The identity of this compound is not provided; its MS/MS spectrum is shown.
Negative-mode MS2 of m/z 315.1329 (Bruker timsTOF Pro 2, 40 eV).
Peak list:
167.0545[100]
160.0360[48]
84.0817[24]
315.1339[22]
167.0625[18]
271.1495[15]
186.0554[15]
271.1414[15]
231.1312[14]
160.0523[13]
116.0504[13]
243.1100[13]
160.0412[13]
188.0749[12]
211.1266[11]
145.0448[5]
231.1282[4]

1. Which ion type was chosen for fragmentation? [M-H]-
2. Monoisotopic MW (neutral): 316.1399
3. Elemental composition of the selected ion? C15H18F3N2O2-
4. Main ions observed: 167.0545 C9H7F2N-; 160.0360 C7H5F3N-; 84.0817 C5H10N-
5. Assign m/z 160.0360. C7H5F3N-
6. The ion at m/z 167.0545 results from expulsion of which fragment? C6H11FNO2
7. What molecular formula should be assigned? C15H19F3N2O2
8. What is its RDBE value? 6
9. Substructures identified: carboxylic acid; tertiary amine; aniline nitrogen; benzene ring; piperazine; trifluoromethyl
10. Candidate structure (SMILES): CCC(C(=O)O)N1CCN(c2ccc(C(F)(F)F)cc2)CC1
